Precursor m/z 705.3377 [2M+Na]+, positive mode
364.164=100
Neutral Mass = 341.1739
Formula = C19H23N3O3
Instrument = Bruker timsTOF Pro 2
Collision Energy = 40 eV
Ccs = 262.8
